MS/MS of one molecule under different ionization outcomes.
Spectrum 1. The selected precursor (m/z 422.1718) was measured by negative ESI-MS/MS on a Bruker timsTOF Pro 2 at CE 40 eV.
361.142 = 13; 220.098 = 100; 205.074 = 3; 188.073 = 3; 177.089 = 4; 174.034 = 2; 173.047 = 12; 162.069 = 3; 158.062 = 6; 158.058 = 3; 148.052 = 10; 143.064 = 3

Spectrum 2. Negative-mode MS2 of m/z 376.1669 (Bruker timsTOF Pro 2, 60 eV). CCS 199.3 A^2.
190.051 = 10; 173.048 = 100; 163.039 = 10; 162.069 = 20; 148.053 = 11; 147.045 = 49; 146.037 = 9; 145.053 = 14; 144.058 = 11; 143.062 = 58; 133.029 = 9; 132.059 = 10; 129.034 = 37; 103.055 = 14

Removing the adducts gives 377.1736 from 422.1718 as [M+HCOO]-, 377.1742 from 376.1669 as [M-H]-.
1. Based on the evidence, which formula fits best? C22H23N3O3
2. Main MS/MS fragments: from the [M+HCOO]- precursor, 220.098 C12H14NO3-; 158.062 C10H8NO-; 148.052 C7H6N3O-
3. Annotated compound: 2-(2,5-dimethoxyphenyl)-N-[(5-phenyl-1H-imidazol-2-yl)methyl]cyclopropane-1-carboxamide
4. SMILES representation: COc1ccc(OC)c(C2CC2C(=O)NCc2ncc(-c3ccccc3)[nH]2)c1
